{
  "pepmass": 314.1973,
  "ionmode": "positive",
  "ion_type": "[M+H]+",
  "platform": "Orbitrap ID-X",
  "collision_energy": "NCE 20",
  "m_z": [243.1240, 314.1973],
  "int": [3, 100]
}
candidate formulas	C13H28FNO6 (-0.1 ppm), C17H31NS2 (+0.7 ppm), C17H23N5O (-0.8 ppm), C12H23F4N5 (+3.4 ppm), C14H29F2NO2S (+4.2 ppm); 9 CHNOPSFCl formulas within 5 ppm
formula	C17H23N5O
groups	amide, pyridine, piperidine, pyrrolidine, pyrazole
smiles	Cn1ncc2c(N3CCC(C(=O)N4CCCC4)CC3)ccnc21
name	1-{1-methyl-1H-pyrazolo[3,4-b]pyridin-4-yl}-4-(pyrrolidine-1-carbonyl)piperidine
